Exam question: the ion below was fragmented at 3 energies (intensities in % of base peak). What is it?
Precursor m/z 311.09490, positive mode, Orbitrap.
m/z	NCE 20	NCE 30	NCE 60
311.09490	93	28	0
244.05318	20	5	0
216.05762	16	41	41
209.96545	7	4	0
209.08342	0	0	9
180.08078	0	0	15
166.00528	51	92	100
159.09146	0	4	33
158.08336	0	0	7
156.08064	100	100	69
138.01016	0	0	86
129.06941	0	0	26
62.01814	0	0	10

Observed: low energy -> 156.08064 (C11H10N+) base peak; high energy -> 166.00528 (C8H5ClNO+) base peak.
adduct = [M+H]+
fragments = 244.05318 C14H11ClNO+, 216.05762 C13H11ClN+, 180.08078 C13H10N+, 166.00528 C8H5ClNO+, 156.08064 C11H10N+, 138.01016 C7H5ClN+
formula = C18H15ClN2O
smiles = O=C(Nc1ccccc1Cl)C(c1ccccc1)n1cccc1
